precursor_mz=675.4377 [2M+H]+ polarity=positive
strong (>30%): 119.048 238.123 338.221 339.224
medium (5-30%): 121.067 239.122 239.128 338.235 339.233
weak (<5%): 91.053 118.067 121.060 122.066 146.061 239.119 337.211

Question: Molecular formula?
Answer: C21H27N3O
Question: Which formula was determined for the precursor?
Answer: C42H55N6O2+
Question: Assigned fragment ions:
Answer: 338.221 C21H28N3O+, 238.123 C16H16NO+, 146.061 C9H8NO+, 119.048 C8H7O+, 118.067 C8H8N+
Question: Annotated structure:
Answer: Cc1cccc(C(=O)Nc2ccc(CCN3CCN(C)CC3)cc2)c1
Question: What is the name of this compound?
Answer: 3-methyl-N-{4-[2-(4-methylpiperazin-1-yl)ethyl]phenyl}benzamide
Question: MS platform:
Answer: Bruker timsTOF Pro 2
Question: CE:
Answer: 60 eV
Question: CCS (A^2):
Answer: 276.8
